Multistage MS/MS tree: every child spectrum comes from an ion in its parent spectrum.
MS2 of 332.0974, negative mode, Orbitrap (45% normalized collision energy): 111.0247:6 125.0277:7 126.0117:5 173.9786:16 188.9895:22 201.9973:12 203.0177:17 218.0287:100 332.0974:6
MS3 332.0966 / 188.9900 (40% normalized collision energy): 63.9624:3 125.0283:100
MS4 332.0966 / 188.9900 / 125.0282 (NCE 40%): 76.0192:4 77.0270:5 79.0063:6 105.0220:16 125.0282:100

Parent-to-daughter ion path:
C14H19FNO5S-, minus C8H15O2 gives C6H4FNO3S-
{"adduct": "[M-H]-", "formula": "C14H20FNO5S", "smiles": "CCOc1ccc(S(=O)(=O)NCC2(O)CCOCC2)cc1F"}
